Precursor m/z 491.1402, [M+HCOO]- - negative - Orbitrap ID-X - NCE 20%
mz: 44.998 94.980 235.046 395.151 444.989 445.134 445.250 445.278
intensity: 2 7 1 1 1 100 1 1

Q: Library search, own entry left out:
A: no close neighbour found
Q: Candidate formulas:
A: C32H18N2O (+0.2 ppm), C24H22N4O3S (+1.6 ppm), C14H23FN10O2S2 (-2.5 ppm), C26H20F2N2O3 (-4.9 ppm); 133 CHNOPSFCl formulas within 5 ppm
Q: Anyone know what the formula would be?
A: C24H22N4O3S
Q: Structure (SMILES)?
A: CCN1C(=O)c2cccnc2Sc2cc(CNC(=O)c3ccc(NC(C)=O)cc3)ccc21
Q: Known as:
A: 4-ACETAMIDO-N-[(6-ETHYL-5-OXO-5,6-DIHYDROPYRIDO[2,3-B][1,5]BENZOTHIAZEPIN-9-YL)METHYL]BENZAMIDE
